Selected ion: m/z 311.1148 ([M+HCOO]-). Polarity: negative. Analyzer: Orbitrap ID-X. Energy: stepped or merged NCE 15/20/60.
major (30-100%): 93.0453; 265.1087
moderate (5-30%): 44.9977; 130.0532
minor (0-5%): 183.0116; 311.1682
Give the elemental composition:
C15H14N4O
SMILES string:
c1(NC(=O)Nc2cccnc2)ccc2c(ccn2C)c1
